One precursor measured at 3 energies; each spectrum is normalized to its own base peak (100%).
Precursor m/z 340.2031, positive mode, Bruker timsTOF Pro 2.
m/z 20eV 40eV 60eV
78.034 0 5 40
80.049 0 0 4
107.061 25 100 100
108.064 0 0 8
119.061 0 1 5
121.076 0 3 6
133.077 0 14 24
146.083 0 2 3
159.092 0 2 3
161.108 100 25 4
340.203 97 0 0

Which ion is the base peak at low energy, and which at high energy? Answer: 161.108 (C10H13N2+) and 107.061 (C6H7N2+), respectively.
Q: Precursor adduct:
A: [M+H]+
Q: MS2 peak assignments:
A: 161.108 C10H13N2+; 133.077 C8H9N2+; 107.061 C6H7N2+; 78.034 C5H4N+
Q: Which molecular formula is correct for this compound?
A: C20H25N3O2
Q: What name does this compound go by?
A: N-methyl-2-(2-methylphenoxy)-N-[1-(pyridin-2-yl)piperidin-4-yl]acetamide
Q: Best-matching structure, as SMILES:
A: Cc1ccccc1OCC(=O)N(C)C1CCN(c2ccccn2)CC1
